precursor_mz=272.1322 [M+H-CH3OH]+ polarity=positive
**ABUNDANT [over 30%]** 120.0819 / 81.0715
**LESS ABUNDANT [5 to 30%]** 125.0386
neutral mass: 303.1504
formula: C14H25NO4S
precursor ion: C13H22NO3S+
fragments: 120.0819 C8H10N+, 81.0715 C6H9+
smiles: COC1CCC2OCCN(S(=O)(=O)CC3CCC3)C2C1
instrument: Bruker timsTOF Pro 2
collision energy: 40 eV
